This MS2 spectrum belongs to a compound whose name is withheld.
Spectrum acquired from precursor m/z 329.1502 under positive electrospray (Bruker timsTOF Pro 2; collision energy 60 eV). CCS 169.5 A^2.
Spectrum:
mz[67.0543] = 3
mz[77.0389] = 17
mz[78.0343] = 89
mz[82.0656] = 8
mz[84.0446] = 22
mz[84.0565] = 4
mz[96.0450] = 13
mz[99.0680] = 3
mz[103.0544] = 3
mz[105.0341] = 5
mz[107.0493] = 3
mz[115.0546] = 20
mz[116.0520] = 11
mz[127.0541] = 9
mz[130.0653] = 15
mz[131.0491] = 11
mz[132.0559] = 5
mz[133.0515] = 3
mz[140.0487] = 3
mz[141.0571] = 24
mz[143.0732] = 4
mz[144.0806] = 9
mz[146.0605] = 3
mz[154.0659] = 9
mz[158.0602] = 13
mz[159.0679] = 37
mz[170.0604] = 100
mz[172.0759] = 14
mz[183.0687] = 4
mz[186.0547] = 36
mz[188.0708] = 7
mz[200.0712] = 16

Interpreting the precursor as [M+H]+ gives M = 329.1502 - 1.0073, i.e. 328.1429 Da.
Candidate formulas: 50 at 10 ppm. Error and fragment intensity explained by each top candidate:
C11H20N8O2S -0.2 ppm, 69%
C18H20N2O4 +1.9 ppm, 96%
C12H21N6O3P +5.0 ppm, 74%
C16H17FN6O -5.7 ppm, 95%
C11H17FN8O3 +6.6 ppm, 70%
Result: C18H20N2O4 (+1.9 ppm, RDBE 10). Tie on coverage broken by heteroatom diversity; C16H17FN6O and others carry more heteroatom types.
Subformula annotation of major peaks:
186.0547 C11H8NO2+, loss of C7H13NO2
170.0604 C11H8NO+, loss of C7H13NO3
159.0679 C10H9NO+, loss of C8H12NO3
141.0571 C10H7N+, loss of C8H14NO4
78.0343 C5H4N+, loss of C13H17NO4
The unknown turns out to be N-(oxan-3-yl)-2-[4-(pyridin-2-yloxy)phenoxy]acetamide; its formula is C18H20N2O4 and its SMILES is O=C(COc1ccc(Oc2ccccn2)cc1)NC1CCCOC1.
